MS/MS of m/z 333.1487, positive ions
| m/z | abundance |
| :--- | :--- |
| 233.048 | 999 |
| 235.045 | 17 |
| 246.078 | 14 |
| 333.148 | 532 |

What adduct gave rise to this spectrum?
[M+H]+
Which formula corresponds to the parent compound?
C17H21ClN4O
Canonical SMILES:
Cc1nn(-c2ccc(C(=O)N3CCC(CN)C3)cc2)c(C)c1Cl
Instrument:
Bruker timsTOF Pro 2
Collision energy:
20 eV
CCS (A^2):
189.8
